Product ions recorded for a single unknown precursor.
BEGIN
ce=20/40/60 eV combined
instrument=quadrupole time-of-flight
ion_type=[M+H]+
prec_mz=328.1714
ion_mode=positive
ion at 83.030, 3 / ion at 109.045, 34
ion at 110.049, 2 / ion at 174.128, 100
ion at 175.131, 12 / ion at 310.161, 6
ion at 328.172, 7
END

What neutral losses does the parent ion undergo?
H2O (water) to 310.161
Give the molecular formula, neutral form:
C20H22FNO2
Substructure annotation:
amide, alcohol, benzene ring, piperidine, aryl fluoride
Best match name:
2-(2-fluorophenyl)-1-{4-[2-(hydroxymethyl)phenyl]piperidin-1-yl}ethan-1-one
Write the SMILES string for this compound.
O=C(Cc1ccccc1F)N1CCC(c2ccccc2CO)CC1
